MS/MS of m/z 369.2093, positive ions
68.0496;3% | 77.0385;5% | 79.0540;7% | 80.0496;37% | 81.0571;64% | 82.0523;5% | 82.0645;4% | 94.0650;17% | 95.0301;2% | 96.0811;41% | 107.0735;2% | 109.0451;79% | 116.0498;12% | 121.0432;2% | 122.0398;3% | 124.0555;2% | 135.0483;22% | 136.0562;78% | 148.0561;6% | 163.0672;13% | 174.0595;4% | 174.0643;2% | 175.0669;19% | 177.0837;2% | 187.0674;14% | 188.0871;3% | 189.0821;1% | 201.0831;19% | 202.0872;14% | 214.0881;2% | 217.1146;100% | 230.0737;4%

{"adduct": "[M+H]+", "candidate_formulas": "C12H28N6O7 (+0.2 ppm), C18H26F2N4O2 (-1.0 ppm), C21H25FN4O (+2.1 ppm); 48 CHNOPSFCl formulas within 10 ppm", "formula": "C21H25FN4O", "precursor_ion": "C21H26FN4O+", "diagnostic_ions": "109.0451 = fluorobenzyl; 77.0385 = phenyl", "smiles": "C#CCCN(C)CC(=O)N1CC(C)(C)C1c1nccn1-c1ccc(F)cc1", "instrument": "Bruker timsTOF Pro 2", "collision_energy": "60 eV", "ccs": "184.8"}
